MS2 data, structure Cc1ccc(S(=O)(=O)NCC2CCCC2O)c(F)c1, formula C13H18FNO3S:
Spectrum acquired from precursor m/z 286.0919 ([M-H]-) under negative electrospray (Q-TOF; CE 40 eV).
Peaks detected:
+++ >30%: m/z 188.019 [C7H7FNO2S-], 168.012 [C7H6NO2S-], 109.047 [C7H6F-]
++ 5-30%: m/z 171.012, 77.966 [NO2S-], 124.056, 107.051, 155.017 [C7H7O2S-]
